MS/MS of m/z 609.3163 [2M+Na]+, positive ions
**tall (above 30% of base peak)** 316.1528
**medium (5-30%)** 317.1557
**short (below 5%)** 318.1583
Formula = C16H23NO4
Fragments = 316.1528 C16H23NNaO4+
Instrument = Bruker timsTOF Pro 2
Collision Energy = 20 eV
Ccs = 243.4
